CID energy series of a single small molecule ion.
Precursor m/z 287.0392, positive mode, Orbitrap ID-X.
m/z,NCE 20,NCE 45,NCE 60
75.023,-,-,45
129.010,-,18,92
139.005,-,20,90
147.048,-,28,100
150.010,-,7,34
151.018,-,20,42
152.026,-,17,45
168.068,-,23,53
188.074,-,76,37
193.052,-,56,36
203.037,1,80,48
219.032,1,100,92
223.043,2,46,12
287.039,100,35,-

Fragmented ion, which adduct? [M+H]+
Annotate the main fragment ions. 223.043 C11H9ClFN2+; 219.032 C11H8ClN2O+; 203.037 C11H8ClN2+; 193.052 C10H10ClN2+; 188.074 C11H9FN2+; 75.023 C6H3+
Elemental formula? C12H9ClF2N2O2
SMILES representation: Cc1nn(-c2cccc(Cl)c2)c(C(F)F)c1C(=O)O
